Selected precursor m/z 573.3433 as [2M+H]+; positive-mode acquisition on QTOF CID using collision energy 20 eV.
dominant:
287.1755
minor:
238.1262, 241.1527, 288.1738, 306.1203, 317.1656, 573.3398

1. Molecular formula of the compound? C17H22N2O2
2. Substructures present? amide, lactam, benzene ring, pyrrolidine
3. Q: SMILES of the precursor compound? O=C1CCC(C(=O)N2CCCC2Cc2ccccc2)CN1
